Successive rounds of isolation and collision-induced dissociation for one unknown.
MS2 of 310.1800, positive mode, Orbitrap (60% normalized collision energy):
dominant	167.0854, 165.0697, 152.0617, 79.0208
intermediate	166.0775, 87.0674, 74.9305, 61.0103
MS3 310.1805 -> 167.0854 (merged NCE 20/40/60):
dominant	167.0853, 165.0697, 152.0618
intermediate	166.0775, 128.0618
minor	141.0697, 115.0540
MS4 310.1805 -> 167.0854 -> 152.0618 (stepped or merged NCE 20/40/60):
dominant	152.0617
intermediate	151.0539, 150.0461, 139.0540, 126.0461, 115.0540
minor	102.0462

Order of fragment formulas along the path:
C20H24NO2+ -(C7H13NO2)-> C13H11+ -(CH3)-> C12H8+
Precursor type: [M+H-H2O]+
Molecular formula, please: C20H25NO3
SMILES: CCN(CC)CCOC(=O)C(O)(c1ccccc1)c1ccccc1
Annotated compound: Benactyzine
